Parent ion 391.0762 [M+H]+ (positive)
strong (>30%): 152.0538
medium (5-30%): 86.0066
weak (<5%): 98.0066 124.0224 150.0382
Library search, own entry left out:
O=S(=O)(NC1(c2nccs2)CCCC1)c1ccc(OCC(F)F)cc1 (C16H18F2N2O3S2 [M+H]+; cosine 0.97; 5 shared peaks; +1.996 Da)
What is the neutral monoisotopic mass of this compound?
390.0684
What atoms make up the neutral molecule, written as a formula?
C16H17F3N2O2S2
Precursor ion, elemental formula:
C16H18F3N2O2S2+
What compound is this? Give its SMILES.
O=S(=O)(NC1(c2nccs2)CCCC1)c1ccc(CC(F)(F)F)cc1
Instrument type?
Bruker timsTOF Pro 2
Collision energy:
40 eV
CCS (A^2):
181.7
